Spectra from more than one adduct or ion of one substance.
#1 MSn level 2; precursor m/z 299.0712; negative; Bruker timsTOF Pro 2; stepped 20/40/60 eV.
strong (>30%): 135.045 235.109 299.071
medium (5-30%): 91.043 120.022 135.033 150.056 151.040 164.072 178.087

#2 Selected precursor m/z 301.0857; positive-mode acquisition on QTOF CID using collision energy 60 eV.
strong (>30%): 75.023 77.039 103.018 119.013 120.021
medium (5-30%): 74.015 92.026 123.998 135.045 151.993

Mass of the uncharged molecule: 300.0785 from 299.0712 as [M-H]-; 300.0784 from 301.0857 as [M+H]+.
Q: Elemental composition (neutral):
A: C12H16N2O5S
Q: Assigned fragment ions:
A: from the [M-H]- precursor, 135.045 C8H7O2-, 120.022 C7H4O2-
Q: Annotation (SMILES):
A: CCNC(=O)CNS(=O)(=O)c1ccc(C(=O)OC)cc1
Q: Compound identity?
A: methyl 4-{[(ethylcarbamoyl)methyl]sulfamoyl}benzoate
